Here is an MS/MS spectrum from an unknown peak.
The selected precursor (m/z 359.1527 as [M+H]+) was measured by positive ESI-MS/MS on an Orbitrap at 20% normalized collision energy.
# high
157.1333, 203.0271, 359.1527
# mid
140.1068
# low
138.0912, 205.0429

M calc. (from [M+H]+): 359.1527 - 1.0073 = 358.1454 Da
Mass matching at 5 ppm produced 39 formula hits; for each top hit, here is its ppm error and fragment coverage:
C17H24ClFN2O3 -1.5 ppm, 100%
C18H22N4O2S -2.6 ppm, 100%
C12H21F3N4O5 -2.7 ppm, 100%
No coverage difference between C18H22N4O2S and C12H21F3N4O5 was observed; formula = C18H22N4O2S (-2.6 ppm, RDBE 10).
Consistent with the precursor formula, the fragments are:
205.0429 C10H9N2OS+, loss of C8H14N2O
203.0271 C10H7N2OS+, loss of C8H16N2O
157.1333 C8H17N2O+, loss of C10H6N2OS
140.1068 C8H14NO+, loss of C10H9N3OS
Fragment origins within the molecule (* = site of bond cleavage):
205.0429 *C(=O)Cc1csc(-c2ccccn2)n1
203.0271 *C(=O)Cc1csc(-c2ccccn2)n1
157.1333 *NCC1CN2CCCC2CO1
140.1068 *CC1CN2CCCC2CO1
Pretty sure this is O=C(Cc1csc(-c2ccccn2)n1)NCC1CN2CCCC2CO1 - formula checks out as C18H22N4O2S.
